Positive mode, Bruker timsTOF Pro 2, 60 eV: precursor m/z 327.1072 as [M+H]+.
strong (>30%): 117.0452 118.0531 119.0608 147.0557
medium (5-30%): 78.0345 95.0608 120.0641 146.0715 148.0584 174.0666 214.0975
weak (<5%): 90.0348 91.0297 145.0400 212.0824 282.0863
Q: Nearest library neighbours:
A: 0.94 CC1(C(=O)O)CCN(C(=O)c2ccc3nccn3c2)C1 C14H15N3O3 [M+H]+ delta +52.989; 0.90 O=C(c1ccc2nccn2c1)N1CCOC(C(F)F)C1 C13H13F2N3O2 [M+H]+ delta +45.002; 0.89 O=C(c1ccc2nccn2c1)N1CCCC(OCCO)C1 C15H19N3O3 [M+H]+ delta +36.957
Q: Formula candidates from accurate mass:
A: C14H13F3N4O2 (+2.6 ppm), C19H16ClFN2 (+4.0 ppm), C9H19F4N2O4P (-5.9 ppm), C10H20Cl2N6O2 (-7.8 ppm); 68 CHNOPSFCl formulas within 10 ppm
Q: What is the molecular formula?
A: C14H13F3N4O2
Q: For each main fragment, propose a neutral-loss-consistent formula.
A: 119.0608 C7H7N2+; 118.0531 C7H6N2+; 117.0452 C7H5N2+
Q: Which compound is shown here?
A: (3S,4S)-1-{imidazo[1,2-a]pyridine-6-carbonyl}-4-(trifluoromethyl)pyrrolidine-3-carboxamide
Q: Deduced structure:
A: C1(C(N)=O)CN(C(=O)c2ccc3nccn3c2)CC1C(F)(F)F
